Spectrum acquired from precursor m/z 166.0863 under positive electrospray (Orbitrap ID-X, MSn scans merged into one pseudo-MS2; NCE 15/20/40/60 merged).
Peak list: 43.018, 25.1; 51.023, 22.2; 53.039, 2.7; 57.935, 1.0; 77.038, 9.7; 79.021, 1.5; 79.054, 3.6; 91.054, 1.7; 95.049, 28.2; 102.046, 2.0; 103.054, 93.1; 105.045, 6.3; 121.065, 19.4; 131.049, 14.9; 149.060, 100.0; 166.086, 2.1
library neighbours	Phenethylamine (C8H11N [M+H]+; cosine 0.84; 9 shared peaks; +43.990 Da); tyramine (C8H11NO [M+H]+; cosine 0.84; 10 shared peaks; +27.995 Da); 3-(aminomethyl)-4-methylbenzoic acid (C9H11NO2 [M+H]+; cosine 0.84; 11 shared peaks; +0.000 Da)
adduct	[M+H]+
candidate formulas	C9H11NO2 (+0.3 ppm)
formula	C9H11NO2
fragments	149.060 C9H9O2+, 131.049 C9H7O+, 121.065 C8H9O+, 103.054 C8H7+, 43.018 C2H3O+
smiles	CC(N)(C(=O)O)c1ccccc1
